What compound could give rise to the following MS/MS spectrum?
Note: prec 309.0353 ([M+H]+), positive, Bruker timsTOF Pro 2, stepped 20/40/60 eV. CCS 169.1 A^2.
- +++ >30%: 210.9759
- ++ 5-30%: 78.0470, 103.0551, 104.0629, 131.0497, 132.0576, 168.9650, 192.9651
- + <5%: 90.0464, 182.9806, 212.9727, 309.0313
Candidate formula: C12H13BrN4O
Structural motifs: amide, benzene ring, aryl bromide
Compound: 5-bromo-2-ethyl-N-[(1H-1,2,3-triazol-4-yl)methyl]benzamide
Canonical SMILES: CCc1ccc(Br)cc1C(=O)NCc1c[nH]nn1
